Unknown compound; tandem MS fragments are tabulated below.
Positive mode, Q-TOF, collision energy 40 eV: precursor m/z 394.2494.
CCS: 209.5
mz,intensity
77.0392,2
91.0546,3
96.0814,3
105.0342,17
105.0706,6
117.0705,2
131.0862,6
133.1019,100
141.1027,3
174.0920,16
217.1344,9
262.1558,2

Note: [M+H]+ assumed; M = 394.2494 - 1.0073 = 393.2421 Da.
Taking C24H31N3O2 from the 35 candidates at 10 ppm (+1.3 ppm error, RDBE 11).
Top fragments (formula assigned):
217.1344 C13H17N2O+, loss of C11H15NO
174.0920 C11H12NO+, loss of C13H20N2O
133.1019 C10H13+, loss of C14H19N3O2
131.0862 C10H11+, loss of C14H21N3O2
105.0706 C8H9+, loss of C16H23N3O2
105.0342 C7H5O+, loss of C17H27N3O; benzoyl
Possible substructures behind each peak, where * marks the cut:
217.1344 *CN1CCC(NC(=O)c2ccccc2)CC1
174.0920 *C(=O)NC(C)c1ccc(C)c(C)c1
133.1019 *C(C)c1ccc(C)c(C)c1
131.0862 *C(C)c1ccc(C)c(C)c1
Annotation: Cc1ccc(C(C)NC(=O)CN2CCC(NC(=O)c3ccccc3)CC2)cc1C, C24H31N3O2
